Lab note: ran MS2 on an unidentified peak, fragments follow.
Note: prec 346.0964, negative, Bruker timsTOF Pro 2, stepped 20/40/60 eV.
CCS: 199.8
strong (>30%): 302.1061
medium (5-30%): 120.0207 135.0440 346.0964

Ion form [M-H]-; neutral M computed as 346.0964 + 1.0073 = 347.1037.
Formula: C17H18ClN3O3, 0.0 ppm, RDBE 10 (one of 80 candidates at 10 ppm).
Interpreting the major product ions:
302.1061 C16H17ClN3O-, loss of carbon dioxide (CO2)
120.0207 C5H2N3O-, loss of C12H15ClO2
Suggested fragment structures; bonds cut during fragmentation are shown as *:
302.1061 *c1cnc(C(=O)N(C)C(c2ccccc2Cl)C(C)C)cn1
Conclusion: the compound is O=C(c1cnc(C(=O)O)cn1)N(C)C(c1ccccc1Cl)C(C)C, formula C17H18ClN3O3.
